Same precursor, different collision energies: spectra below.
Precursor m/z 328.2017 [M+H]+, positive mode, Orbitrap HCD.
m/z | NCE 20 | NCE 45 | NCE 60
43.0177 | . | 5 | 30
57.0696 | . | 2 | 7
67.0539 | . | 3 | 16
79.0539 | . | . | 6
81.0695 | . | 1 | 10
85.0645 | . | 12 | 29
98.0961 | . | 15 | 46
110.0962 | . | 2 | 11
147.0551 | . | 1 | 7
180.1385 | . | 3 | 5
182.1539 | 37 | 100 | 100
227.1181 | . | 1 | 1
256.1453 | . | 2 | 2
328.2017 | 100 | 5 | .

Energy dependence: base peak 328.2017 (C19H26N3O2+) at low CE -> 182.1539 (C11H20NO+) at high CE.
Provide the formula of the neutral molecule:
C19H25N3O2
Any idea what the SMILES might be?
c1(=O)c2ccccc2ncn1CC1CCN(CC2CCCO2)CC1
